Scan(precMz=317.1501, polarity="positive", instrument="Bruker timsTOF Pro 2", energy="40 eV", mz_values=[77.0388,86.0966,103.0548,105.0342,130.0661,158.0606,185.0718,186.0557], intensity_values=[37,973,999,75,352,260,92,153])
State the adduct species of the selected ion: [M+H]+. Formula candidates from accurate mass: C17H20N2O4 (+1.6 ppm), C9H24N4O6S (+3.7 ppm), C16H25ClO4 (-4.2 ppm), C8H19F3N8S (+7.2 ppm), C10H25FN4O2S2 (+8.0 ppm); 46 CHNOPSFCl formulas within 10 ppm. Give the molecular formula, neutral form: C17H20N2O4. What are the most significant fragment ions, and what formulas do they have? 186.0557 C11H8NO2+; 185.0718 C11H9N2O+; 158.0606 C10H8NO+; 130.0661 C9H8N+; 86.0966 C5H12N+. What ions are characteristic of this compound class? 77.0388 = phenyl. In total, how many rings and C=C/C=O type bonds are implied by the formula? 9. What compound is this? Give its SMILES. CCCC(C)(NC(=O)Cc1coc(-c2ccccc2)n1)C(=O)O.
